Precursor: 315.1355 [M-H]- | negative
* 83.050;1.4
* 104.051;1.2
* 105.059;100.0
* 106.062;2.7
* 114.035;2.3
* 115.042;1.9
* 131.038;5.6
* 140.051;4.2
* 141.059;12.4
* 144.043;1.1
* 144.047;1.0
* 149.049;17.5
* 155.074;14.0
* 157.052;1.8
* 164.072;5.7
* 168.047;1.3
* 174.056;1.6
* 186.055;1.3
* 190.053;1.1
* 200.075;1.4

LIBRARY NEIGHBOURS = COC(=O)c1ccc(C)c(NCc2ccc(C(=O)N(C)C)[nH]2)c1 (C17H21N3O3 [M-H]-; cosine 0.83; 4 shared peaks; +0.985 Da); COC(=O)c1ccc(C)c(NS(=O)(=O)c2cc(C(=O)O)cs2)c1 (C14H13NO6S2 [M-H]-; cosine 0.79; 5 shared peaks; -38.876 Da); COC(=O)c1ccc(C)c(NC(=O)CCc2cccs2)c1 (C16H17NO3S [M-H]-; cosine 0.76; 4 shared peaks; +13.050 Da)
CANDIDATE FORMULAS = C8H22FN6O4P (+1.1 ppm), C17H20N2O4 (+1.5 ppm), C12H20F4N2O3 (+5.6 ppm), C15H17FN6O (-6.4 ppm), C12H26F2N2OS2 (-8.5 ppm); 47 CHNOPSFCl formulas within 10 ppm
FORMULA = C17H20N2O4
FRAGMENTS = 155.074 C11H9N-; 149.049 C8H7NO2-; 105.059 C7H7N-
SMILES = COC(=O)c1ccc(C)c(NC(=O)C2CC(=O)N(C3CC3)C2)c1
INSTRUMENT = Bruker timsTOF Pro 2
COLLISION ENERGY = 60 eV
CCS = 183.4
